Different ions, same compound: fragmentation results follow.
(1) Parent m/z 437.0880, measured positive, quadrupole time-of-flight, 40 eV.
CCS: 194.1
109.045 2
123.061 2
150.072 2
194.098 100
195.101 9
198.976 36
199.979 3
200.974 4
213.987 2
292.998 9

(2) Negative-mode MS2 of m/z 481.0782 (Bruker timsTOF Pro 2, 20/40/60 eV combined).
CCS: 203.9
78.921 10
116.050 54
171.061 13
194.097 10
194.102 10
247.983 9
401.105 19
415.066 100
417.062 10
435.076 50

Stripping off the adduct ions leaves 436.0807 from 437.0880 as [M+H]+; 436.0800 from 481.0782 as [M+HCOO]-.
FORMULA: C20H22BrFN2O3
FRAGMENTS: from the [M+H]+ precursor, 198.976 C8H8BrO+; 194.098 C11H13FNO+
SMILES: COc1ccc(CNC(=O)C(c2ccccc2F)N2CCOCC2)cc1Br
